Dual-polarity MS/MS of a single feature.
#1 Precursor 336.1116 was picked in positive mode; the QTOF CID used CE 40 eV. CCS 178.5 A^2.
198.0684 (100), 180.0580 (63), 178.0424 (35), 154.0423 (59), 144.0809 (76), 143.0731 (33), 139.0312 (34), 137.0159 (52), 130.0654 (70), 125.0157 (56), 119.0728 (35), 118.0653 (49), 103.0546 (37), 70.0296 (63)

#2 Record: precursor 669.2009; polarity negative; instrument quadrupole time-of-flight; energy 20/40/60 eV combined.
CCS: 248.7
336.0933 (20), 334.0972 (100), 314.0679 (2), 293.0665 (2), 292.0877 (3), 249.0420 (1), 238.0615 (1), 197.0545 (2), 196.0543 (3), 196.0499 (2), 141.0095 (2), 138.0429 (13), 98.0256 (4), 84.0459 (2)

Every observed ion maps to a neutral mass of 335.1043 from 336.1116 as [M+H]+, 335.1041 from 669.2009 as [2M-H]-.
State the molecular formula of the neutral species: C16H18ClN3O3
Product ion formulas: from the [M+H]+ precursor, 198.0684 C10H13ClNO+; 180.0580 C10H11ClN+; 144.0809 C10H10N+; 130.0654 C9H8N+; 70.0296 C3H4NO+
Identified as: 2-(2-chlorophenyl)-N-(3,5-dimethyl-1,2-oxazol-4-yl)morpholine-4-carboxamide
Report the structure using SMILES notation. Cc1noc(C)c1NC(=O)N1CCOC(c2ccccc2Cl)C1
